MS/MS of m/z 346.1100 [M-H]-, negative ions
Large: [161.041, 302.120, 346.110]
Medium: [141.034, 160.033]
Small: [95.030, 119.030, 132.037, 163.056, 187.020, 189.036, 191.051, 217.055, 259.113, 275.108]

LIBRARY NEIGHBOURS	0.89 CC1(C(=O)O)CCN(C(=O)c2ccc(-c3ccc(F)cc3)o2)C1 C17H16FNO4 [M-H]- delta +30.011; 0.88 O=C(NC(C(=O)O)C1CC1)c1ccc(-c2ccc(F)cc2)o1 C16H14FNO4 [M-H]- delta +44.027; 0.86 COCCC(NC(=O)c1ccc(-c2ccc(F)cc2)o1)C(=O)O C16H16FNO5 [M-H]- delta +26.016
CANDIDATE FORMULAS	C11H18FN7O3S (-0.9 ppm), C18H18FNO5 (+1.1 ppm), C12H27FNO3PS2 (+5.4 ppm); 75 CHNOPSFCl formulas within 10 ppm
FORMULA	C18H18FNO5
NEUTRAL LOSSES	CO2 (carbon dioxide) to 302.120
GROUPS	carboxylic acid, amide, benzene ring, furan, aryl fluoride
SMILES	O=C(NC(C(=O)O)C1CCCOC1)c1ccc(-c2ccc(F)cc2)o1
INSTRUMENT	Bruker timsTOF Pro 2
COLLISION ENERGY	stepped 20/40/60 eV
CCS	188.4
